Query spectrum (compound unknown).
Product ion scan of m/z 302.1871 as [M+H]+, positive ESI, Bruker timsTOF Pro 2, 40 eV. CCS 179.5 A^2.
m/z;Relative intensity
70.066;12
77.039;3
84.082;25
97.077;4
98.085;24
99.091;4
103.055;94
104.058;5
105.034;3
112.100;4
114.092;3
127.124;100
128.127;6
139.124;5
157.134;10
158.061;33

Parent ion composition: C17H24N3O2+
Best-fit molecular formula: C17H23N3O2
Rings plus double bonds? 8
Enter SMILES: OCCCN1CCN(Cc2nc(-c3ccccc3)co2)CC1
